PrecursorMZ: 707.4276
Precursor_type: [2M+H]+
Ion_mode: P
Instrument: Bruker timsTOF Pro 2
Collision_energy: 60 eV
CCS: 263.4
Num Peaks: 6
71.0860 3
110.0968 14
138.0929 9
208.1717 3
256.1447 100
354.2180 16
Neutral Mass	353.2103
Precursor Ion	C42H55N6O4+
Fragments	354.2180 C21H28N3O2+, 256.1447 C15H18N3O+, 110.0968 C7H12N+
Formula	C21H27N3O2
Rdbe	10
Groups	amide; benzene ring; pyrrolidine
Smiles	CCC(CC)C(=O)N1CC2CCCC2(c2nc(-c3ccccc3)no2)C1
